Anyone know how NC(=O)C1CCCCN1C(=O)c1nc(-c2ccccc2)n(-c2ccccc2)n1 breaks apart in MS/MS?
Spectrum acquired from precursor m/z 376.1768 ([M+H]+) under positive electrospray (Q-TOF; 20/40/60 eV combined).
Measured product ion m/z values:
strong (>30%): 248.083 [C15H10N3O+] 331.157 [C20H19N4O+] 359.151 [C21H19N4O2+]
medium (5-30%): 77.039 [C6H5+] 117.045 [C7H5N2+]
weak (<5%): 89.039 90.035 [C6H4N+] 129.045 [C8H5N2+] 145.041 266.093 [C15H12N3O2+]
